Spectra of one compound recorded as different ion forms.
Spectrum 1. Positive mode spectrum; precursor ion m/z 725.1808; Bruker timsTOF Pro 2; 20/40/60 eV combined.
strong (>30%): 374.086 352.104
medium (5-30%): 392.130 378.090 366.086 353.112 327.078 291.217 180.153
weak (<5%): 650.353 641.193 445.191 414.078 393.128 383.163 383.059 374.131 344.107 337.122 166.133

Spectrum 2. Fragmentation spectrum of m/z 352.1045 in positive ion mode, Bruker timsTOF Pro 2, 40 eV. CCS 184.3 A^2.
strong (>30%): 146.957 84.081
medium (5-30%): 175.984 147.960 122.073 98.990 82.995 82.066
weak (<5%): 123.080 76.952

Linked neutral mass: 351.0958 from 725.1808 as [2M+Na]+, 351.0972 from 352.1045 as [M+H]+
Q: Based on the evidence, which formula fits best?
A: C17H21NO3S2
Q: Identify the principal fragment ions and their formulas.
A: from the [M+H]+ precursor, 175.984 C5H6NO2S2+; 146.957 C4H3O2S2+; 84.081 C5H10N+; 82.995 C4H3S+; 82.066 C5H8N+
Q: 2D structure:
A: Cc1ccc(OC2CCN(S(=O)(=O)c3ccsc3)CC2)cc1C
